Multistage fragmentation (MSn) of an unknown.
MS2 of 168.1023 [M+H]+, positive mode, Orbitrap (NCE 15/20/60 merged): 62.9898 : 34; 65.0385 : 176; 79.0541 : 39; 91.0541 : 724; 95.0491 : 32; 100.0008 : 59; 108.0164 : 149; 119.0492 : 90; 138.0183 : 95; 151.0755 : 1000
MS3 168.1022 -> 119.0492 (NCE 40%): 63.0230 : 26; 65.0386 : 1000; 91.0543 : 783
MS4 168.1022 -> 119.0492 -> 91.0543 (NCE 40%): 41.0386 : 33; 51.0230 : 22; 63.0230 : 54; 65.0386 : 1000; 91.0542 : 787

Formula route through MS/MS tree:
C9H14NO2+ -(CH7NO)-> C8H7O+ -(CO)-> C7H7+
FORMULA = C9H13NO2
NAME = 4-(2-Aminoethyl)-2-methoxyphenol
SMILES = COc1cc(CCN)ccc1O
MAIN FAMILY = Cactaceae
